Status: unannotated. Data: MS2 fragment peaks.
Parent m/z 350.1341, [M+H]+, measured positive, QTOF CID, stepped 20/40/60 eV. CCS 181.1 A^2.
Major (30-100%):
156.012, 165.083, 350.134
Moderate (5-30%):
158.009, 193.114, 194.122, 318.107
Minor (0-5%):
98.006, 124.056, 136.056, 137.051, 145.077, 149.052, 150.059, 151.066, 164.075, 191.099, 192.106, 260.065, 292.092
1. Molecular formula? C17H20FN3O2S
2. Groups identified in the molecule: amide; methoxy; aniline nitrogen; benzene ring; thiazole; aryl fluoride
3. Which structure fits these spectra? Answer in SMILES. N1(CCC)CCN(C(=O)c2csc(COC)n2)c2cc(F)ccc21
